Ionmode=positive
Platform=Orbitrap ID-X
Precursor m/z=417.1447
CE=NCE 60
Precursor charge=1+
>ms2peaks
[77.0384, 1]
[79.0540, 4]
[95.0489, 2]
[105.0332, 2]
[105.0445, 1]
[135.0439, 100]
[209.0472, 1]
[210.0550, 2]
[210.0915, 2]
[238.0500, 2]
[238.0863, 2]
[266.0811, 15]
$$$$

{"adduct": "[M+H]+", "neutral_mass": "416.1372", "formula": "C24H20N2O5", "fragments": "266.0811 C16H12NO3+; 135.0439 C8H7O2+; 79.0540 C6H7+", "smiles": "CCN1C(=O)c2ccccc2Oc2ccc(C(=O)NCc3ccc4c(c3)OCO4)cc21", "name": "N-(1,3-BENZODIOXOL-5-YLMETHYL)-10-ETHYL-11-OXO-10,11-DIHYDRODIBENZO[B,F][1,4]OXAZEPINE-8-CARBOXAMIDE"}
